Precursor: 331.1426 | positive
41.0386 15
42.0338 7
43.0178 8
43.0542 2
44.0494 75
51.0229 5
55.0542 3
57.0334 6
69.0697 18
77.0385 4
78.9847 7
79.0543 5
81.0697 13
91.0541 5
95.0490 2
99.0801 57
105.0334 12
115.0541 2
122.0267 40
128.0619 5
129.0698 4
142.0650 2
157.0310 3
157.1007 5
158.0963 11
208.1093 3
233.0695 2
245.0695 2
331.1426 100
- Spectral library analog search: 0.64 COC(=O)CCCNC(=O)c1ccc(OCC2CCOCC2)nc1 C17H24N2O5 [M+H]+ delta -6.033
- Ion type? [M+H]+
- Formula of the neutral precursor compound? C13H22N4O4S
- Which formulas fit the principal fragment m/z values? 122.0267 C3H8NO2S+, 99.0801 C6H11O+, 69.0697 C5H9+, 44.0494 C2H6N+, 41.0386 C3H5+
- Substructures: amide; sulfonamide; pyrazole
- Candidate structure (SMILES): CN(CC(=O)Nc1cnn(CC2CCOCC2)c1)S(C)(=O)=O
- Instrument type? Orbitrap ID-X, MSn scans merged into one pseudo-MS2
- CE: NCE 20/30/40/60 merged
